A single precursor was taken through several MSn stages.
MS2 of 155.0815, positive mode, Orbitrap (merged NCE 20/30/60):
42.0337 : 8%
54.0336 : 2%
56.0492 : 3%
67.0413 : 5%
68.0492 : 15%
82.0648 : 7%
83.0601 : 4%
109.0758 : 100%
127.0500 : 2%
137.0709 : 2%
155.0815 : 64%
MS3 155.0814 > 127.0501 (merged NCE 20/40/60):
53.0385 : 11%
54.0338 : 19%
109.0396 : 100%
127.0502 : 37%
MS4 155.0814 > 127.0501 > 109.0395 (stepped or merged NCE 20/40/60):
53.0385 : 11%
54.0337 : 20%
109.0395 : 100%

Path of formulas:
C7H11N2O2+ -(C2H4)-> C5H7N2O2+ -(H2O)-> C5H5N2O+
Question: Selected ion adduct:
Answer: [M+H]+
Question: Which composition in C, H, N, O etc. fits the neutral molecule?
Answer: C7H10N2O2
Question: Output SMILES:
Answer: CC(C(=O)O)c1cnn(C)c1
